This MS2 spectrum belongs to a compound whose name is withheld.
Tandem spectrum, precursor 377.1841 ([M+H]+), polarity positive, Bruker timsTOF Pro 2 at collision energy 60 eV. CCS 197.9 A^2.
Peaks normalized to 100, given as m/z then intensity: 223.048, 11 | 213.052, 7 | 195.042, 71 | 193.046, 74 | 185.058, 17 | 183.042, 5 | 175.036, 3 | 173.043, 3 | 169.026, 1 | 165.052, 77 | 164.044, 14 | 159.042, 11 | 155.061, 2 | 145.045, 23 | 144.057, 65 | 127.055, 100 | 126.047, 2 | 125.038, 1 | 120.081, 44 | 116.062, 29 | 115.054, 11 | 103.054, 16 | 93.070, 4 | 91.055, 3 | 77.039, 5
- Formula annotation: C21H23F3N2O
- Suggested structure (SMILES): CN(C)C(CNC(=O)C1CC1c1ccc(C(F)(F)F)cc1)c1ccccc1
- Identified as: N-[2-(dimethylamino)-2-phenylethyl]-2-[4-(trifluoromethyl)phenyl]cyclopropane-1-carboxamide
